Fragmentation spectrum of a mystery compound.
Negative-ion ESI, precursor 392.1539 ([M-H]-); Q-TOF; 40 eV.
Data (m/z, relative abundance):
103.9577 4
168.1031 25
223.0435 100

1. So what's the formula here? C20H27NO5S
2. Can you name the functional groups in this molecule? carboxylic acid, amide, sulfone, benzene ring, pyrrolidine
3. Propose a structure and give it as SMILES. O=C(O)C1CC2CCCCC2N1C(=O)CS(=O)(=O)CCCc1ccccc1
